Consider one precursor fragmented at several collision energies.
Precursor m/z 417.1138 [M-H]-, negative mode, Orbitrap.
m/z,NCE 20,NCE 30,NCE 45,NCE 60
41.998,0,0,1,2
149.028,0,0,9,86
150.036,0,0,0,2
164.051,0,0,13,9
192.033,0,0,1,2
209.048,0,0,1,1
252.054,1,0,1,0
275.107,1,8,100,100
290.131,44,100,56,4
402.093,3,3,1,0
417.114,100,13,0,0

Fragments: 290.131 C15H17FN3O2-
Formula: C20H20ClFN4O3
Smiles: C1(NC(=O)c2cc3c(OC)ccc(F)c3[nH]2)CCN(C(=O)c2cc(Cl)c[nH]2)CC1
